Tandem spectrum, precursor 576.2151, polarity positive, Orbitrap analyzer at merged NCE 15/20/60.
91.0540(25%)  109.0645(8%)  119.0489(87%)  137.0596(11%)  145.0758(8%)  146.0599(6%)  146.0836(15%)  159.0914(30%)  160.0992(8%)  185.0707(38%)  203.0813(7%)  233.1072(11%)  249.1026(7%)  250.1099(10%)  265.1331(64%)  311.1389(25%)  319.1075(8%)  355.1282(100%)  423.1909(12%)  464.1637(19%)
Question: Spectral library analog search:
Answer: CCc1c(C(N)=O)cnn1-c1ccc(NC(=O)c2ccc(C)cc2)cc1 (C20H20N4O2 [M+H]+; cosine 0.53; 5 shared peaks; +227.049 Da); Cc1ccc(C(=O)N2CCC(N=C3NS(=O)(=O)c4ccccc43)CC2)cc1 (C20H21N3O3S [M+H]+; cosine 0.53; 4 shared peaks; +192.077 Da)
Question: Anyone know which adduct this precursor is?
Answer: [M+H]+
Question: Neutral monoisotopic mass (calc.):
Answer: 575.2090
Question: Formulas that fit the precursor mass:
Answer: C31H33N3O6S (-2.1 ppm), C22H42Cl2F3NO6S (+2.8 ppm), C23H33Cl2F2N9O2 (-4.2 ppm); 273 CHNOPSFCl formulas within 5 ppm
Question: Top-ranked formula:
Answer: C31H33N3O6S
Question: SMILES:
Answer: COc1cc(C(=O)NS(=O)(=O)c2ccccc2C)ccc1Cc1cn(C)c2ccc(NC(=O)OC3CCCC3)cc12
Question: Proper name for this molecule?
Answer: zafirlukast
